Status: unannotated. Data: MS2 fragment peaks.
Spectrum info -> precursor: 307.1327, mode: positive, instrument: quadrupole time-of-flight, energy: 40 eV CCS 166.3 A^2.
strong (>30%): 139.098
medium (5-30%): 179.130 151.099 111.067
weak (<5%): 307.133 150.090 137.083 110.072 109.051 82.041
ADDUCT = [M+H]+
FORMULA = C15H19ClN4O
SMILES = CCn1c(C)nnc1N1CCC(Oc2ccccc2Cl)C1
